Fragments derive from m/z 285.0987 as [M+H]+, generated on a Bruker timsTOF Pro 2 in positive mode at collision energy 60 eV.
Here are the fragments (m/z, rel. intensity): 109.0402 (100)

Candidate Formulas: C7H18ClN6O2P (-1.1 ppm), C14H12N4O3 (+1.7 ppm), C12H14F2N4S (+2.5 ppm), C11H18F2O4S (+7.2 ppm), C9H18F2N4S2 (-9.4 ppm); 31 CHNOPSFCl formulas within 10 ppm
Formula: C14H12N4O3
Smiles: n1c(-c2cccc(C(=O)OC)c2)noc1-c1cc(C)[nH]n1
